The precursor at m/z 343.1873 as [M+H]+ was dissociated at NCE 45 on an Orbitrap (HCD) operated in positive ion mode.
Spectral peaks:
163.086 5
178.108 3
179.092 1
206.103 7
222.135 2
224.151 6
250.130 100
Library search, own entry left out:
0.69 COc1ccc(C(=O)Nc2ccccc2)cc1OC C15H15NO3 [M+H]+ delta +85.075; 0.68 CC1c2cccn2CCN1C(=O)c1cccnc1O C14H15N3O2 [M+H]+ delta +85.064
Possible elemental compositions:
C17H22N6O2 (-1.2 ppm), C14H31O7P (-2.1 ppm), C15H31ClO6 (-2.6 ppm), C11H28Cl2N8 (-4.0 ppm); 22 CHNOPSFCl formulas within 5 ppm
What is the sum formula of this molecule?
C17H22N6O2
Product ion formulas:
250.130 C11H16N5O2+; 224.151 C10H18N5O+; 206.103 C9H12N5O+
Can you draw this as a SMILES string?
CN(C)c1nc(N2CCOCC2)ncc1NC(=O)Nc1ccccc1
